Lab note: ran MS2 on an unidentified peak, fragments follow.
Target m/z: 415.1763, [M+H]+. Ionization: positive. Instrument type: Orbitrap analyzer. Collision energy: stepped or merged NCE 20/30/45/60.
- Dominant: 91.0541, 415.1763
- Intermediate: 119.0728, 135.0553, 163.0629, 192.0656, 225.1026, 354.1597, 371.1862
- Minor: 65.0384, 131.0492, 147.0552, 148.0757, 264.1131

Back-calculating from [M+H]+, 415.1763 - 1.0073 yields a neutral mass of 414.1690 Da.
74 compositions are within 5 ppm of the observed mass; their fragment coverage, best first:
C24H22N4O3 -0.4 ppm, 100%
C14H20F2N10O3 +0.6 ppm, 100%
C15H24FN8O3P -0.7 ppm, 100%
C16H24ClFN8O2 -1.1 ppm, 100%
C18H23N8O2P +2.1 ppm, 96%
Equal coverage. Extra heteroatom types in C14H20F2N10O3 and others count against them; C24H22N4O3 stands (-0.4 ppm, RDBE 16).
Main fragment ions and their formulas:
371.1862 C23H23N4O+, loss of carbon dioxide (CO2)
264.1131 C16H14N3O+, loss of C8H9NO2
192.0656 C10H10NO3+, loss of C14H13N3
163.0629 C9H9NO2+, loss of C15H14N3O
131.0492 C9H7O+, loss of C15H16N4O2
119.0728 C8H9N+, loss of C16H14N3O3
91.0541 C7H7+, loss of C17H16N4O3; benzyl/tropylium
Putative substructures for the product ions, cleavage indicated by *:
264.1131 *C(C)c1ccc(C(=O)Nc2ccnc3[nH]ccc23)cc1
192.0656 *OC(=O)NC(C)c1ccc(C(*)=O)cc1
131.0492 *C(=O)c1ccc(C(*)C)cc1
119.0728 *NC(C)c1ccc(*)cc1
Record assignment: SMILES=CC(NC(=O)OCc1ccccc1)c1ccc(C(=O)Nc2ccnc3[nH]ccc23)cc1; formula=C24H22N4O3
